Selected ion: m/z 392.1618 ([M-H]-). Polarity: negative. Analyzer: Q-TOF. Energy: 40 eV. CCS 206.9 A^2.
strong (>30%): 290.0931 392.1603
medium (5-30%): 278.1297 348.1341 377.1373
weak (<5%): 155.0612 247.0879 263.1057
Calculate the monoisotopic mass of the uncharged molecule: 393.1689. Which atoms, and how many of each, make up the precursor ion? C22H22N3O4-. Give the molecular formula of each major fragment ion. 377.1373 C21H19N3O4-; 290.0931 C17H12N3O2-; 278.1297 C17H16N3O-. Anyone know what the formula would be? C22H23N3O4. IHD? 13. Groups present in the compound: amide, methoxy, benzene ring, pyrazole. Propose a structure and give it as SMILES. C(=O)(Nc1cc(-c2cccc(OC)c2)nn1-c1ccc(C)cc1)C1COCCO1.
